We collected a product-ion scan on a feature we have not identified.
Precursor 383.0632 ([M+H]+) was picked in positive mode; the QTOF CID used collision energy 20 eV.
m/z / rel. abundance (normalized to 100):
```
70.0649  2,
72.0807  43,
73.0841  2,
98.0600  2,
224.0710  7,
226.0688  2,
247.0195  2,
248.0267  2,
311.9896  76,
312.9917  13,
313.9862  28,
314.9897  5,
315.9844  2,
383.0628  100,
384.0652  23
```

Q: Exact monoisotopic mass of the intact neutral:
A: 382.0554
Q: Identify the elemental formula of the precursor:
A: C17H17ClFN2O3S+
Q: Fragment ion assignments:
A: 311.9896 C13H8ClFNO3S+, 72.0807 C4H10N+
Q: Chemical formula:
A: C17H16ClFN2O3S
Q: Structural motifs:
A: amide; aniline nitrogen; sulfonamide; benzene ring; pyrrolidine; aryl fluoride; aryl chloride
Q: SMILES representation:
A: C1CCN(C(=O)c2ccc(Cl)cc2NS(=O)(=O)c2ccccc2F)C1
Q: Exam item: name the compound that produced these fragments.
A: N-[5-chloro-2-(pyrrolidine-1-carbonyl)phenyl]-2-fluorobenzene-1-sulfonamide
